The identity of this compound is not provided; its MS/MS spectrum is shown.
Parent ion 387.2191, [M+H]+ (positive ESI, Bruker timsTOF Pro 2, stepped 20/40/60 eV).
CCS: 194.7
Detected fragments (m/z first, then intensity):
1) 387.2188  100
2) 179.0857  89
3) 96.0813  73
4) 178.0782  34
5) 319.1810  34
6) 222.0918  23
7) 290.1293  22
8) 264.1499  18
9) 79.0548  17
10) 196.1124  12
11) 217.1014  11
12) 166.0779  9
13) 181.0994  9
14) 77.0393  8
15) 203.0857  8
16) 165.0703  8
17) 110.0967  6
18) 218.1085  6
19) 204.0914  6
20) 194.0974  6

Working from [M+H]+: M = 387.2191 - 1.0073 = 386.2118 Da.
Within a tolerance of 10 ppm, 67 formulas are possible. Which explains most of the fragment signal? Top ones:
C21H27FN4O2 0.0 ppm, 79%
C22H31N2O2P -1.3 ppm, 85%
C13H31FN6O4S +1.7 ppm, 80%
C24H26N4O +3.0 ppm, 96%
Fragment-based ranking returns C24H26N4O; error = +3.0 ppm, RDBE = 14.
Main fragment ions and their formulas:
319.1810 C21H23N2O+, loss of C3H4N2
290.1293 C18H16N3O+, loss of C6H11N
264.1499 C17H18N3+, loss of C7H9NO
222.0918 C15H12NO+, loss of C9H15N3
179.0857 C14H11+, loss of C10H16N4O
178.0782 C14H10+, loss of C10H17N4O
96.0813 C6H10N+, loss of C18H17N3O
ID: O=C(NCc1ccccc1-c1ccc(Cn2ccnc2)cc1)NC12CCCC1C2  FORMULA: C24H26N4O
